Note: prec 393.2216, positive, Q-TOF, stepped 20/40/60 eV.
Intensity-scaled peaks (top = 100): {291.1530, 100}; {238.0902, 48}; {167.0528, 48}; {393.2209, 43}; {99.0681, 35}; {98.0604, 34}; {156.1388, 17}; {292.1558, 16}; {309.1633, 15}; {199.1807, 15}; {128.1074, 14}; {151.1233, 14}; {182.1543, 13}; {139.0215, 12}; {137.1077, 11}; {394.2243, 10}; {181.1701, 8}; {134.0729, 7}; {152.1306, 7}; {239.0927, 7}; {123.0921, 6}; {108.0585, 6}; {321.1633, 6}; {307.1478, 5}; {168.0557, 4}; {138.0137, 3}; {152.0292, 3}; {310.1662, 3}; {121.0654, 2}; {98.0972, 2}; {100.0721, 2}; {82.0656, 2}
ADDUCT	[M+H]+
PRECURSOR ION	C21H33N2O3S+
FORMULA	C21H32N2O3S
GROUPS	amide; methoxy; thioether; benzene ring; piperazine
SMILES	COc1ccc(SC(C)C(=O)N2CCN(C(=O)C(C)(C)C)CC2(C)C)cc1
